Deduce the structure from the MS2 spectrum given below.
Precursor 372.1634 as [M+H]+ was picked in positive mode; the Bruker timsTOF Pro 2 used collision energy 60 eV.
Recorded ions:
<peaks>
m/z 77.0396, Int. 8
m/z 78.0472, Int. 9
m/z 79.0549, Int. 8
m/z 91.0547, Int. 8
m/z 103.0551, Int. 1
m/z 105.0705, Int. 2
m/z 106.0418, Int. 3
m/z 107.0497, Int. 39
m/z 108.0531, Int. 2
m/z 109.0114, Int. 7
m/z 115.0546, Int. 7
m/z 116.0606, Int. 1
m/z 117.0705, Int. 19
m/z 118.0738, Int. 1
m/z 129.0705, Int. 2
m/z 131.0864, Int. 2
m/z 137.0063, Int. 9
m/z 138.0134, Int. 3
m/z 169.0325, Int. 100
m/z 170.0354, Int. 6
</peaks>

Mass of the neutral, [M+H]+ basis: 372.1634 - 1.0073 = 371.1561 Da
formula_candidates=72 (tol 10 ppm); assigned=C21H25NO3S; error=+1.6 ppm; rdbe=10
Fragment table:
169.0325 C8H9O2S+, loss of C13H17NO
137.0063 C7H5OS+, loss of C14H21NO2
117.0705 C9H9+, loss of C12H17NO3S
107.0497 C7H7O+, loss of C14H19NO2S
78.0472 C6H6+, loss of C15H20NO3S
Fragment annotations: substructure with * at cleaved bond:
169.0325 *Cc1ccccc1S(C)(=O)=O
117.0705 *C(C)C(*)c1ccccc1
78.0472 *c1ccccc1
Compound: CC1CC(c2ccccc2)C(C)N1C(=O)Cc1ccccc1S(C)(=O)=O; Formula: C21H25NO3S
